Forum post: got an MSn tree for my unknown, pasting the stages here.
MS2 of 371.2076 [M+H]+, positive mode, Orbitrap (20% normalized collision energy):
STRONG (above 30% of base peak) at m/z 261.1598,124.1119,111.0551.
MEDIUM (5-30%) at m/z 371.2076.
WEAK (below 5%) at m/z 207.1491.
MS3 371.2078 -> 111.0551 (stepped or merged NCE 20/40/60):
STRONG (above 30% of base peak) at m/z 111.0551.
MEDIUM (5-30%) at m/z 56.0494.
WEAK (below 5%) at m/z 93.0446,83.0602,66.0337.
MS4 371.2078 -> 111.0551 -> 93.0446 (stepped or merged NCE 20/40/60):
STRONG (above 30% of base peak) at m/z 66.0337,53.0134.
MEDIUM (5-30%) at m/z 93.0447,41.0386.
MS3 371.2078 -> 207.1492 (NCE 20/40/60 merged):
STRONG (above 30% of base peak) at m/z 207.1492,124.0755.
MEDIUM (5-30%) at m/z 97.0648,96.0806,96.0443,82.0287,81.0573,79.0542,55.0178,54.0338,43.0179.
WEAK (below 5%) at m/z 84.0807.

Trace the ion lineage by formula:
C20H27N4O3+ -(C15H20N2O2)-> C5H7N2O+ -(H2O)-> C5H5N2+
C20H27N4O3+ -(C8H8N2O2)-> C12H19N2O+
State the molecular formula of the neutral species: C20H26N4O3. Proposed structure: Cc1cnc(OCC23CCCC2CN(C(=O)Cc2c(C)noc2C)C3)nc1.
